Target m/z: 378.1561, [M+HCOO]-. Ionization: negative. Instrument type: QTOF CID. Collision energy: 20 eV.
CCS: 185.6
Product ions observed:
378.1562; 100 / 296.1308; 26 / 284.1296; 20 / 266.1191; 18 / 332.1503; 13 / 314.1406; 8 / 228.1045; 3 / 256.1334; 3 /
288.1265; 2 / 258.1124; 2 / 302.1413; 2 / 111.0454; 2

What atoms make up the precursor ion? C19H24NO7-. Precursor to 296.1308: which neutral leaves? CH6O4. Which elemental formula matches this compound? C18H23NO5. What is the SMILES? O=C(C1=CC(O)C(O)C(O)C1)N1CCC(CO)(c2ccccc2)C1.
